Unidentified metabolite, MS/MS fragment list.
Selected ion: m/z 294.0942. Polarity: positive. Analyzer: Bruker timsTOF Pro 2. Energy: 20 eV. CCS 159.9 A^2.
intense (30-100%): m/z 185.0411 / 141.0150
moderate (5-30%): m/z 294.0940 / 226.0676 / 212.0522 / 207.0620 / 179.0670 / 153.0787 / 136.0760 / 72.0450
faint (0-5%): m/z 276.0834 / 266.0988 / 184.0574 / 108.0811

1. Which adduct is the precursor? [M+H]+
2. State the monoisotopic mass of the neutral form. 293.0863
3. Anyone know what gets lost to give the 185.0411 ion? C6H7NO
4. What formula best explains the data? C15H13F2NO3
5. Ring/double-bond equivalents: 9
6. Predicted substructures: amide, benzene ring, morpholine, furan, aryl fluoride
7. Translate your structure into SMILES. c1(C2CN(C(=O)c3cccc(F)c3F)CCO2)ccco1
